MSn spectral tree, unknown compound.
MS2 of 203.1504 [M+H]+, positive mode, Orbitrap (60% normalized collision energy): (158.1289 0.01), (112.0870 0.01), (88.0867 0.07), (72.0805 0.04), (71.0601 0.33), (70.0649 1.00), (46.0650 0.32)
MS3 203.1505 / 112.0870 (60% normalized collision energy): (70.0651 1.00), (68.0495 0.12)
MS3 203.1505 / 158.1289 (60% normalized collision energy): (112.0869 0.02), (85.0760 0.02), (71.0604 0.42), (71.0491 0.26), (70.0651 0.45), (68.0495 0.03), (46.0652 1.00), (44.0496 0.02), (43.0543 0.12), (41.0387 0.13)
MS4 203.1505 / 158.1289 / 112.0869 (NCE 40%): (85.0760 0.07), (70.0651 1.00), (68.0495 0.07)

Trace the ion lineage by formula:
C8H19N4O2+, minus C3H9NO2 gives C5H10N3+
C8H19N4O2+, minus CH3NO gives C7H16N3O+, minus C2H6O gives C5H10N3+
FORMULA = C8H18N4O2
NP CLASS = Amino acids and Peptides > Small peptides
SMILES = CN(C)C(N)=NCCCC(N)C(=O)O
NAME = (2S)-2-amino-5-[(N,N-dimethylcarbamimidoyl)amino]pentanoic acid
